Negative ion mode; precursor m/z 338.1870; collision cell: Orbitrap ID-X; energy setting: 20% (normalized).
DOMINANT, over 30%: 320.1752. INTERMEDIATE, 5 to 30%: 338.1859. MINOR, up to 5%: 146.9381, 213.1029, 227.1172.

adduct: [M-H]-
candidate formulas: C10H23F2N9O2 (0.0 ppm), C20H25N3O2 (-1.2 ppm), C12H27ClFN7O (-2.0 ppm), C14H31Cl2N5 (-4.1 ppm), C13H30FN5S2 (+4.7 ppm); 14 CHNOPSFCl formulas within 5 ppm
formula: C20H25N3O2
fragments: 320.1752 C20H22N3O-, 227.1172 C14H15N2O-, 213.1029 C13H13N2O-
